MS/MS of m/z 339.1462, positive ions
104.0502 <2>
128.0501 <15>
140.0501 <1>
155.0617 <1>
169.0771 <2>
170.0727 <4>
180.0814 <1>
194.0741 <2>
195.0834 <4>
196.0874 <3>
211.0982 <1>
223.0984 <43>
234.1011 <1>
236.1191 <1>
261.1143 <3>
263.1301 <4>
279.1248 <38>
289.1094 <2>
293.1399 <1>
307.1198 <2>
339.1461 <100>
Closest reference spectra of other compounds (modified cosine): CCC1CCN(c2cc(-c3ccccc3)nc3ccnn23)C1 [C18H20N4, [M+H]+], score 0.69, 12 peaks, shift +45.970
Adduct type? [M+H]+
Possible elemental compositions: C15H27FO3S2 (+1.1 ppm), C18H18N4O3 (+3.1 ppm), C9H21F3N4O6 (-7.1 ppm); 51 CHNOPSFCl formulas within 10 ppm
Best-fit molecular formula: C18H18N4O3
What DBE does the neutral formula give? 12
Propose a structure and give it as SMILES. COC1(C(=O)O)CCN(c2cc(-c3ccccc3)nc3ccnn23)C1
Which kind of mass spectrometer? Bruker timsTOF Pro 2
Energy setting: 20/40/60 eV combined
